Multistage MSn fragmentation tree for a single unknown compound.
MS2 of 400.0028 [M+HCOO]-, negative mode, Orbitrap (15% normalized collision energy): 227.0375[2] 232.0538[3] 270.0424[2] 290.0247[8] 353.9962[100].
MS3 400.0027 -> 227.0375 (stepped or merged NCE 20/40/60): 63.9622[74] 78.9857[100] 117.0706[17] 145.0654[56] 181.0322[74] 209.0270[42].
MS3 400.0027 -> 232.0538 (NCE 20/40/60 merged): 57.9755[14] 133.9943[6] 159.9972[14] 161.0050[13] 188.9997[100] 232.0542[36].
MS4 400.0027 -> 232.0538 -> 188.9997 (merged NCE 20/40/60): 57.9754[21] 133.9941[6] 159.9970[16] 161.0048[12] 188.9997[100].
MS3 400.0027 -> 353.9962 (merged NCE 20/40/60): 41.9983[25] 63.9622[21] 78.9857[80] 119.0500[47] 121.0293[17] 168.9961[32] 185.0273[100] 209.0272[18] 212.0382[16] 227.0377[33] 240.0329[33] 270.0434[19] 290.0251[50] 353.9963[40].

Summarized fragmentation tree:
C13H16Cl2NO7S- -(C3H5Cl2NO3)-> C10H11O4S-
C13H16Cl2NO7S- -(CH2O2)-> C12H14Cl2NO5S-
Formula: C12H15Cl2NO5S
Smiles: CS(=O)(=O)c1ccc(C(O)C(CO)NC(=O)C(Cl)Cl)cc1
Name: thiamphenicol
